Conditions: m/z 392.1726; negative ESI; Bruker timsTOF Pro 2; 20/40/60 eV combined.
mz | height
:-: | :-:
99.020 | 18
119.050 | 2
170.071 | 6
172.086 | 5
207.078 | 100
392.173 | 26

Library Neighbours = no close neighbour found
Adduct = [M-H]-
Formula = C21H23N5O3
Fragments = 207.078 C10H11N2O3-, 172.086 C10H10N3-, 170.071 C10H8N3-, 99.020 C3H3N2O2-
Groups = amide; methoxy; benzene ring; pyridine; piperidine
Smiles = COc1ccccc1C(=O)NCC(=O)N1CCCC(c2nnc3ccccn23)C1
